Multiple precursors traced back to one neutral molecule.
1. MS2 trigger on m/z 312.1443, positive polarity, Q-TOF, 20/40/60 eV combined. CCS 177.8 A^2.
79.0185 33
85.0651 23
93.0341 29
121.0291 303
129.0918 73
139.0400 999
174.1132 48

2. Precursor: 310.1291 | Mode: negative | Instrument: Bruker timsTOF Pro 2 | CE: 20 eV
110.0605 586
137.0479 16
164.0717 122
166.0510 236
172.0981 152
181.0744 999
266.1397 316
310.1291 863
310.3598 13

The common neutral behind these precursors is 311.1370 from 312.1443 as [M+H]+; 311.1364 from 310.1291 as [M-H]-.
{"formula": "C15H21NO6", "fragments": "from the [M-H]- precursor, 266.1397 C14H20NO4-, 181.0744 C9H11NO3-, 172.0981 C8H14NO3-, 166.0510 C8H8NO3-, 110.0605 C6H8NO-", "smiles": "Cc1oc(CNC(=O)C(C)OCC2CCCO2)cc1C(=O)O"}
